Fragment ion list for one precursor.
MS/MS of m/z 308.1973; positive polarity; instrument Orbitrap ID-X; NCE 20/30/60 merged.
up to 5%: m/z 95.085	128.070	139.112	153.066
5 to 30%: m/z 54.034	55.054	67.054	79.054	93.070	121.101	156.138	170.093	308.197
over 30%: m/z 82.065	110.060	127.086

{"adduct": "[M+H]+", "formula": "C16H25N3O3", "smiles": "CCc1nc(CNC(=O)NC2CCOC23CCCCC3)co1"}
